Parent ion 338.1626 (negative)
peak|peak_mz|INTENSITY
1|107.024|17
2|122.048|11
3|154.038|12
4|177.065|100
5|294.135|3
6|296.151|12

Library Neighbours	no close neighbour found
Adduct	[M-H]-
Neutral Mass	339.1695
Candidate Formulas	C15H30FNO2S2 (-1.0 ppm), C18H21N5O2 (+1.0 ppm), C18H29NOS2 (+2.4 ppm), C13H22ClN9 (+3.6 ppm), C13H21F4N5O (+4.9 ppm); 18 CHNOPSFCl formulas within 5 ppm
Formula	C18H21N5O2
Fragments	296.151 C16H18N5O-, 294.135 C16H16N5O-
Smiles	CCc1ccc(CN(C(C)=O)c2nc3nc(C)c(C)c(=O)n3[nH]2)cc1
Name	N-{5,6-DIMETHYL-7-OXO-4H,7H-[1,2,4]TRIAZOLO[1,5-A]PYRIMIDIN-2-YL}-N-[(4-ETHYLPHENYL)METHYL]ACETAMIDE
Instrument	Orbitrap ID-X
Collision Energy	60% (normalized)
